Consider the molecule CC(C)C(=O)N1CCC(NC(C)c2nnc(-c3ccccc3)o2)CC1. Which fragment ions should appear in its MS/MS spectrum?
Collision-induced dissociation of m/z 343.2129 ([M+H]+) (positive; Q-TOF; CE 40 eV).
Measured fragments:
INTENSE (over 30%) at m/z 84.0810 [C5H10N+].
MODERATE (5 to 30%) at m/z 147.0559 [C8H7N2O+]	127.1237 [C7H15N2+]	154.1232 [C9H16NO+].
FAINT (up to 5%) at m/z 72.0809 [C4H10N+]	197.1650 [C11H21N2O+]	82.0655 [C5H8N+].
